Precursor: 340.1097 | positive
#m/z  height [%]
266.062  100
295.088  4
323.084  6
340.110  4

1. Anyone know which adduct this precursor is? [M+H]+
2. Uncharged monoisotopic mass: 339.1019
3. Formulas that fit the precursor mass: C18H14FN3O3 (+1.5 ppm), C9H21Cl2F2N5O2 (-4.8 ppm), C16H11F2N7 (-5.8 ppm), C13H20F3N3S2 (-7.8 ppm); 75 CHNOPSFCl formulas within 10 ppm
4. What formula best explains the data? C18H14FN3O3
5. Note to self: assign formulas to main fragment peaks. 323.084 C18H12FN2O3+; 295.088 C17H12FN2O2+; 266.062 C16H9FNO2+
6. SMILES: NC(=O)CNC(=O)c1ccccc1-c1ncc(-c2ccccc2F)o1
7. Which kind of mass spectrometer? Bruker timsTOF Pro 2
8. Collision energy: 20 eV
9. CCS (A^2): 251.8
